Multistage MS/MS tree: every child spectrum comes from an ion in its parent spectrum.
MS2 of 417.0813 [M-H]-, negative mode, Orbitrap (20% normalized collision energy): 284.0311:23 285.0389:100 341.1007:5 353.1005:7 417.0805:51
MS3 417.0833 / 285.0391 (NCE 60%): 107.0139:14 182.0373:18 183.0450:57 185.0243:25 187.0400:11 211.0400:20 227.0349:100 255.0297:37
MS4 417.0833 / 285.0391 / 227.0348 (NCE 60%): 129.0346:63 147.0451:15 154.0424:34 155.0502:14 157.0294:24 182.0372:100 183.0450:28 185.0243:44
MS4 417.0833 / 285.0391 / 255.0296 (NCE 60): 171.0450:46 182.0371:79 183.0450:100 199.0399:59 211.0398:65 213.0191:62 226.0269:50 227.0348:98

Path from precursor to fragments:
C20H17O10-, minus C5H8O4 gives C15H9O6-, minus C2H2O2 gives C13H7O4-
C20H17O10-, minus C5H8O4 gives C15H9O6-, minus CH2O gives C14H7O5-
1. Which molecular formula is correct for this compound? C20H18O10
2. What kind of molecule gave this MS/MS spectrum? Flavonoid glycosides
3. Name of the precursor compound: Juglanin
4. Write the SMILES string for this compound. O=c1c(OC2OC(CO)C(O)C2O)c(-c2ccc(O)cc2)oc2cc(O)cc(O)c12
5. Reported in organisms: Rosa gallica, Polygonum aviculare, Phlebodium decumanum, Rosa rugosa and 23 more
